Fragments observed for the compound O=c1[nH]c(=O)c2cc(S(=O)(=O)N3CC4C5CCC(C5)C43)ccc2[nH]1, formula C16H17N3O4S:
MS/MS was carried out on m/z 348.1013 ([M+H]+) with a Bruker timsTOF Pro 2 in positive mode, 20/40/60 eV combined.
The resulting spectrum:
strong (>30%): 348.102 [C16H18N3O4S+] 161.035 [C8H5N2O2+] 224.997 [C8H5N2O4S+] 106.030
medium (5-30%): 254.024 [C9H8N3O4S+] 177.030 124.113 [C8H14N+] 79.055 [C6H7+] 134.024 107.086 [C8H11+] 80.051 133.040 [C7H5N2O+] 123.105 [C8H13N+] 105.046 122.097 [C8H12N+]
weak (<5%): 280.039 [C11H10N3O4S+]
Ion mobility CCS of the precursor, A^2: 179.3
